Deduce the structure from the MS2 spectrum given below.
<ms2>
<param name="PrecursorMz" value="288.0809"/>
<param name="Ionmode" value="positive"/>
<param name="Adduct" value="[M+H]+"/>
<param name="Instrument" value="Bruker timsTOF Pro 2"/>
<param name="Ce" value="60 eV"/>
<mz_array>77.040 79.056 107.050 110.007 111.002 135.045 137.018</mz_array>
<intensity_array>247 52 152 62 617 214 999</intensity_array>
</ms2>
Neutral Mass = 287.0728
Precursor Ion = C14H14N3O2S+
Fragments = 137.018 C6H5N2S+, 135.045 C8H7O2+, 107.050 C7H7O+, 79.056 C6H7+, 77.040 C6H5+
Diagnostic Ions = 77.040 = phenyl
Formula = C14H13N3O2S
Rdbe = 10
Groups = amide; phenol; benzene ring; imidazole; thiazole
Smiles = Cc1ccc(C(=O)NCc2cn3ccsc3n2)c(O)c1
